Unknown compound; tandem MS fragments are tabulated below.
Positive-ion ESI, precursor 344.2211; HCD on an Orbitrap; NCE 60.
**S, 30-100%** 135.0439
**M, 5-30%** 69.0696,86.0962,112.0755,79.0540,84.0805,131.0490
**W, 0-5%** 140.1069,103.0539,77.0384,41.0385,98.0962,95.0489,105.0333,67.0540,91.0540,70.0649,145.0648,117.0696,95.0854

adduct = [M+H]+
diagnostic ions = 84.0805 = tetrahydropyridinium (piperidine type), 77.0384 = phenyl
formula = C21H29NO3
rdbe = 8
class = Benzodioxoles
np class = Alkaloids > Lysine alkaloids > Piperidine alkaloids
groups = amide, benzene ring, piperidine
smiles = c1cc2c(cc1C=CCCCCCCC(=O)N1CCCCC1)OCO2
name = Piperoleine B
